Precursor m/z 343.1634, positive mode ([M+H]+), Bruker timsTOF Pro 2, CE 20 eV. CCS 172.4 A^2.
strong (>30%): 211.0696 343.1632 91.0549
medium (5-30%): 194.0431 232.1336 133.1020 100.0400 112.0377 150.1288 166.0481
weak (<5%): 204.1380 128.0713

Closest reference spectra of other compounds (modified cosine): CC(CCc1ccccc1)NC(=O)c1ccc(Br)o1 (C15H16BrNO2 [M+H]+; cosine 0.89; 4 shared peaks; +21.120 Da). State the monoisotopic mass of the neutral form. 342.1555. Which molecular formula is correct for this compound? C17H21F3N2O2. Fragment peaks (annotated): 232.1336 C14H18NO2+, 211.0696 C7H10F3N2O2+, 194.0431 C7H7F3NO2+, 112.0377 C3H5F3N+, 100.0400 C4H6NO2+. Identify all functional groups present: amide; lactam; benzene ring; trifluoromethyl. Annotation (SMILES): CC(CCc1ccccc1)NC(=O)C1CC(=O)N(CC(F)(F)F)C1.
